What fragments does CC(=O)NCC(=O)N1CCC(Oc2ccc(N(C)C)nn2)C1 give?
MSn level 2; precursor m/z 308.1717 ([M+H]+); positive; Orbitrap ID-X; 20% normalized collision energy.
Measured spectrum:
70.0649 100
100.0390 3
127.0863 5
140.0816 76
169.0970 9
180.1130 5
192.1130 14
209.1397 31
266.1612 6
308.1719 70
